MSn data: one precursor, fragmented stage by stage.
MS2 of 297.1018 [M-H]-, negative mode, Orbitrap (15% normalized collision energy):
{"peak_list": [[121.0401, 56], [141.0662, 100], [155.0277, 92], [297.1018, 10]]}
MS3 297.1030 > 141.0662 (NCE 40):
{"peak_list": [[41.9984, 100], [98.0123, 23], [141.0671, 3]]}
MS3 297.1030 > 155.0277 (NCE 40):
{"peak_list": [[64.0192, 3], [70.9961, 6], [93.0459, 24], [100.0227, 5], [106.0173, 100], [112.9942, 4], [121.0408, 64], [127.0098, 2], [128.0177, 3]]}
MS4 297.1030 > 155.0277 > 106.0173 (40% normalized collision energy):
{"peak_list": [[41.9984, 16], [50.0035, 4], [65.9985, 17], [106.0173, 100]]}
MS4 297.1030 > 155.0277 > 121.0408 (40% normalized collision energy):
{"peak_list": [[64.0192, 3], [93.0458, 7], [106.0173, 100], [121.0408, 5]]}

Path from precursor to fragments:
C12H17N4O3S- -(C6H8N2OS)-> C6H9N2O2-
C12H17N4O3S- -(C6H10N2O2)-> C6H7N2OS- -(H2S)-> C6H5N2O-
Q: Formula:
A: C12H18N4O3S
Q: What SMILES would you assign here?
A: CNC(=O)c1ccsc1NC(=O)NC(C(N)=O)C(C)C
